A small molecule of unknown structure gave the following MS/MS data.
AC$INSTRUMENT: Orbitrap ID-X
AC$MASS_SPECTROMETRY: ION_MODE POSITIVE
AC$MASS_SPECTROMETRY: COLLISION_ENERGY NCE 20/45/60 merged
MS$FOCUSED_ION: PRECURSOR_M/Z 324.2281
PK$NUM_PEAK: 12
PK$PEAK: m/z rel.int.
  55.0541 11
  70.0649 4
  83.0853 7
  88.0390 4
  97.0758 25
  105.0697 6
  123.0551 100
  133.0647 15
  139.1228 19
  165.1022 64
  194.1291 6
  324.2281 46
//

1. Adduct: [M+H]+
2. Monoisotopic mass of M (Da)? 323.2209
3. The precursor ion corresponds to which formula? C17H30N3O3+
4. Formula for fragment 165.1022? C9H13N2O+
5. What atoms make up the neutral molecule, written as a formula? C17H29N3O3
6. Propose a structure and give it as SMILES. CCCn1nc(C)c(C(=O)NCC(CC)(CC)C(=O)OC)c1C
